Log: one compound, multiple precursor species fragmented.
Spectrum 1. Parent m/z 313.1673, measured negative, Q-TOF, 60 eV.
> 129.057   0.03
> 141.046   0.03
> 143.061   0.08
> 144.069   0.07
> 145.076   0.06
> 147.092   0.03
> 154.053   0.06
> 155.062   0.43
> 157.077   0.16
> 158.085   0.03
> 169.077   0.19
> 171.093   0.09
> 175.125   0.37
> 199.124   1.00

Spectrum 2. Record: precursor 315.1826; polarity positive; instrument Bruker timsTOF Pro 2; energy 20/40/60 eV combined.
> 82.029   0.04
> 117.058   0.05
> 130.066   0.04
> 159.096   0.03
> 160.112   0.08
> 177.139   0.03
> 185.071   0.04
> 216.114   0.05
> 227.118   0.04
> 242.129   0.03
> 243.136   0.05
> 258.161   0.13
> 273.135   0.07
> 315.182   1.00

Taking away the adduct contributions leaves 314.1746 from 313.1673 as [M-H]-; 314.1753 from 315.1826 as [M+H]+.
Formula: C17H22N4O2
Fragments: from the [M-H]- precursor, 175.125 C11H15N2-; 157.077 C10H9N2-; 145.076 C9H9N2-; 144.069 C9H8N2-; 129.057 C9H7N-
Smiles: Cc1ccc(Nc2cc(=O)n(C)c(=O)n2C)cc1N1CCCC1
